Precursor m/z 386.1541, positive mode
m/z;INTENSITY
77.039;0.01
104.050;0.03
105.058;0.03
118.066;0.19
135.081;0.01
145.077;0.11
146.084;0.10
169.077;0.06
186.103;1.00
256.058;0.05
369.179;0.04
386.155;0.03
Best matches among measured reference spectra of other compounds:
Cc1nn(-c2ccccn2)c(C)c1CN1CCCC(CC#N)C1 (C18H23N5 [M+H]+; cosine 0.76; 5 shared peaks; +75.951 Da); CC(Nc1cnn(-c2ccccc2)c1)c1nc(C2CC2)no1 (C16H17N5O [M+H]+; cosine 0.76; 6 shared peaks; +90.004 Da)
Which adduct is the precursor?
[M+H]+
Chemical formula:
C20H23N3O3S
Substructures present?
methoxy, sulfonamide, benzene ring, pyrazole
Q: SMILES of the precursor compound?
COc1cc(C)c(S(=O)(=O)Nc2c(C)nn(-c3ccccc3)c2C)cc1C
Which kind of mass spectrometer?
Bruker timsTOF Pro 2
Which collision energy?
40 eV
CCS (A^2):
193.5
